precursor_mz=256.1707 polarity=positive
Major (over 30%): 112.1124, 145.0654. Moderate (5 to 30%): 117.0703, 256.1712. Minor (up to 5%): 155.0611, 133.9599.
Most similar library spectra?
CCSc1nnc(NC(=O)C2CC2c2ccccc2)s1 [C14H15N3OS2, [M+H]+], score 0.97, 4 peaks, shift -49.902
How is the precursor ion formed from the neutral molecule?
[M+H-H2O]+
Suggest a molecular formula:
C17H23NO2
Structural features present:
amide; alcohol; benzene ring; pyrrolidine
Best-matching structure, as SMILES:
CC(C)(O)C1CCCN1C(=O)C1CC1c1ccccc1
Which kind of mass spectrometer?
Orbitrap ID-X
Energy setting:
30% (normalized)
